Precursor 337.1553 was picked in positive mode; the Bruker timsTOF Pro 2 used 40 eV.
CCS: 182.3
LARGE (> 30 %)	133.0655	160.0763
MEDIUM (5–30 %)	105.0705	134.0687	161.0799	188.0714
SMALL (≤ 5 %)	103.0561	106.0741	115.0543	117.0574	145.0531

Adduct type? [M+H]+. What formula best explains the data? C20H20N2O3. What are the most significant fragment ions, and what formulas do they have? 188.0714 C11H10NO2+, 160.0763 C10H10NO+, 145.0531 C9H7NO+, 133.0655 C9H9O+, 105.0705 C8H9+. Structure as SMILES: COc1ccc2[nH]cc(CC(=O)NC3CCc4c(O)cccc43)c2c1.
